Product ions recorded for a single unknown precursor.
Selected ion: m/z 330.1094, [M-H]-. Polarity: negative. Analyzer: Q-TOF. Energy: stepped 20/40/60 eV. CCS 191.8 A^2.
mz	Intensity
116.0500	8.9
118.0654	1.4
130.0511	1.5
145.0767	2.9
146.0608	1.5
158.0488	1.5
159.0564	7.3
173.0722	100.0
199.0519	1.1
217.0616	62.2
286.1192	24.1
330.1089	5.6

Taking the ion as [M-H]-, the neutral mass is 330.1094 + 1.0073 = 331.1167 Da.
Candidate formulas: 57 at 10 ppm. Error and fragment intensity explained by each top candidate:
C16H17N3O5 -0.4 ppm, 100%
C10H18N7O4P +2.7 ppm, 100%
C14H22NO6P -5.4 ppm, 99%
C14H16F3N3O3 +6.9 ppm, 100%
Rather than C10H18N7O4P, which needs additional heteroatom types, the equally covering C16H17N3O5 is selected (-0.4 ppm, RDBE 10).
What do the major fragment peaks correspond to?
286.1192 C15H16N3O3-, loss of carbon dioxide (CO2)
173.0722 C10H9N2O-, loss of C6H7NO4
159.0564 C9H7N2O-, loss of C7H9NO4
Fragment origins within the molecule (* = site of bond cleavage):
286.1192 *C1COCCN1C(=O)Cn1cnc2c(C)cccc2c1=O
173.0722 *Cn1cnc2c(C)cccc2c1=O
159.0564 *n1cnc2c(C)cccc2c1=O
Final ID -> Cc1cccc2c(=O)n(CC(=O)N3CCOCC3C(=O)O)cnc12 | C16H17N3O5
